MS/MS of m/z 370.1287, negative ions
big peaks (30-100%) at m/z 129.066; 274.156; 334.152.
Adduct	[M+Cl]-
Neutral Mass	335.1594
Formula	C15H21N5O4
Fragments	334.152 C15H20N5O4-; 129.066 C5H9N2O2-
Neutral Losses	ClH (hydrogen chloride) to 334.152
Smiles	NC(=O)C1CN(C(=O)Nc2ccc(N3CCOCC3)nc2)CCO1
Name	N4-[6-(morpholin-4-yl)pyridin-3-yl]morpholine-2,4-dicarboxamide
Instrument	Orbitrap ID-X
Collision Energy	NCE 20%
